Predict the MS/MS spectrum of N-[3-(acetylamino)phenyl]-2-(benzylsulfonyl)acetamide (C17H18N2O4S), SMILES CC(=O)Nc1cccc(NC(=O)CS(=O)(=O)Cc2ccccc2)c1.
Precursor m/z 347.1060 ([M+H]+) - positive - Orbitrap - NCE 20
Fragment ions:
major (>30%): 91.0541 [C7H7+]	241.1335 | moderate (5-30%): 151.0864 [C8H11N2O+]	283.1441 | minor (<5%): 163.0867 [C9H11N2O+]	205.0970	247.0650	265.1333	305.0954 [C15H17N2O3S+]
